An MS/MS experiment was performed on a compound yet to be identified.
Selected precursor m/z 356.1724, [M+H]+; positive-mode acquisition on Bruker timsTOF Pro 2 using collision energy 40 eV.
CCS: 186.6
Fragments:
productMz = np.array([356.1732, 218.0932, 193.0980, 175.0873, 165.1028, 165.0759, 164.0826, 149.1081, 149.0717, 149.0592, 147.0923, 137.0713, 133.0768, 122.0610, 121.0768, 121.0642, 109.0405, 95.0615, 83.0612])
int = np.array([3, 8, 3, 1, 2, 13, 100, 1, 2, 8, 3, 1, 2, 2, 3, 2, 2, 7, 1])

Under [M+H]+, neutral M equals 356.1724 - 1.0073 = 355.1651 Da.
Accurate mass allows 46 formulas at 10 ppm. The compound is C18H21N5O3 (+1.9 ppm, 11 rings plus double bonds).
Fragment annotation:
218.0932 C11H12N3O2+, loss of C7H10N2O
165.0759 C7H9N4O+, loss of C11H13NO2
164.0826 C8H10N3O+, loss of C10H12N2O2
95.0615 C5H7N2+, loss of C13H15N3O3
Substructures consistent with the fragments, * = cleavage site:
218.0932 *CC(*)c1nc(-c2cnc(C)c(OC)c2)no1
95.0615 *C(*)c1ccnn1C
Our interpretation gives 3-methoxy-2-methyl-5-{5-[(2R,3R)-2-(1-methyl-1H-pyrazol-5-yl)oxan-3-yl]-1,2,4-oxadiazol-3-yl}pyridine (C18H21N5O3): O1CCCC(c2nc(-c3cnc(C)c(OC)c3)no2)C1c1ccnn1C
Chiral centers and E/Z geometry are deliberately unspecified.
